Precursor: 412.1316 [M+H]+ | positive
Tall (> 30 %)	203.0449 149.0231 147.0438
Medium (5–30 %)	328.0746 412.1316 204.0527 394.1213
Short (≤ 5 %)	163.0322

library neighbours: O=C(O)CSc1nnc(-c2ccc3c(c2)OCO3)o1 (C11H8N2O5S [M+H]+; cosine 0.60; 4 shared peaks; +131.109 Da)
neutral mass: 411.1253
candidate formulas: C12H21N5O11 (+1.4 ppm), C21H21N3O4S (-2.3 ppm), C15H26ClN3O6S (+3.0 ppm), C14H27ClN5O3PS (-4.3 ppm), C15H27Cl2N5O2S (-4.7 ppm); 90 CHNOPSFCl formulas within 5 ppm
formula: C21H21N3O4S
fragments: 394.1213 C21H20N3O3S+, 328.0746 C16H14N3O3S+, 204.0527 C10H8N2O3+, 203.0449 C10H7N2O3+
rdbe: 13
smiles: CCCCC(=O)Nc1ccc(SCc2nnc(-c3ccc4c(c3)OCO4)o2)cc1
name: N-[4-({[5-(2H-1,3-BENZODIOXOL-5-YL)-1,3,4-OXADIAZOL-2-YL]METHYL}SULFANYL)PHENYL]PENTANAMIDE
instrument: Orbitrap ID-X
collision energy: 30% (normalized)
